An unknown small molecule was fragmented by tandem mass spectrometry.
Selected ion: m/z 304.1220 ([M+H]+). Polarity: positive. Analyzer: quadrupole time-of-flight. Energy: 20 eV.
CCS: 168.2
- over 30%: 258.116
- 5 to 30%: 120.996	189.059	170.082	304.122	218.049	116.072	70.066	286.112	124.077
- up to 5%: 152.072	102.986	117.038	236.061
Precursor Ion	C13H22NO5S+
Formula	C13H21NO5S
Rdbe	4
Groups	carboxylic acid, amide, pyrrolidine
Smiles	O=C(O)C1CCCN1C(=O)CCS(=O)(=O)C1CCCC1
